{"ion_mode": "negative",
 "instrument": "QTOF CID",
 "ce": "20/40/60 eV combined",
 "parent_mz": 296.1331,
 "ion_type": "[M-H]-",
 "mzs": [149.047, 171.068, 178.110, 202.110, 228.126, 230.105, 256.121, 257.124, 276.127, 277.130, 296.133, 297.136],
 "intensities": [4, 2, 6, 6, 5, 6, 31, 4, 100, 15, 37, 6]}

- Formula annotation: C13H17F2N5O
- Give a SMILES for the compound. O=C(Nc1cnc(N2CCNCC2)nc1)C1CC(F)(F)C1
